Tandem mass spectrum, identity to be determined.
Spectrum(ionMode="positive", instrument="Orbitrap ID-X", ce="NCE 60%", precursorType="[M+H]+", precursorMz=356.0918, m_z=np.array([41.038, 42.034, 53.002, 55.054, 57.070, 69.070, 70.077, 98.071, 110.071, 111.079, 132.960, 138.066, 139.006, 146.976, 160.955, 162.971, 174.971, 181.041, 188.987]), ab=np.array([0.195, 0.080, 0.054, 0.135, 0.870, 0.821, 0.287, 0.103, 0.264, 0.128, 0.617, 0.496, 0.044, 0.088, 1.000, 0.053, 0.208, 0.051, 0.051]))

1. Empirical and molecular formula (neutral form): C16H19Cl2N3O2
2. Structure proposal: Cc1nc(C)n(C(Oc2ccc(Cl)cc2Cl)C(=O)C(C)(C)C)n1
3. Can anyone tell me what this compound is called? 1-(2,4-dichlorophenoxy)-1-(3,5-dimethyl-1H-1,2,4-triazol-1-yl)-3,3-dimethyl-2-butanone
